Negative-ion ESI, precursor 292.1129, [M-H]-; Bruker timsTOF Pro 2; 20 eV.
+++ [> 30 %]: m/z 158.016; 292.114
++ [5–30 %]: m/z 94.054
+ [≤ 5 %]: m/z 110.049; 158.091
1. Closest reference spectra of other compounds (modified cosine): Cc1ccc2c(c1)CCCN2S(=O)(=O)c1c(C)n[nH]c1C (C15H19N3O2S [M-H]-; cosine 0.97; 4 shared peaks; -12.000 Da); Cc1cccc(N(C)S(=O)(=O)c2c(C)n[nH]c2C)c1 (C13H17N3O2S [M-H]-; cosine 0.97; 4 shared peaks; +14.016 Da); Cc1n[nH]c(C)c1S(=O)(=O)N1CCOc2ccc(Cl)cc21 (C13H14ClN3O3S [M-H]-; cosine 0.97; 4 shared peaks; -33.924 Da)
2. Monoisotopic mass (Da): 293.1198
3. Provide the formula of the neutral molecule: C14H19N3O2S
4. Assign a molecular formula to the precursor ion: C14H18N3O2S-
5. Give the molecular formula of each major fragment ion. 158.016 C5H6N2O2S-, 94.054 C5H6N2-
6. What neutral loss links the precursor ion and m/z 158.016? C9H12N
7. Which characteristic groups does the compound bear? aniline nitrogen; sulfonamide; benzene ring; pyrazole
8. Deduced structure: CCc1cccc(N(C)S(=O)(=O)c2c(C)n[nH]c2C)c1
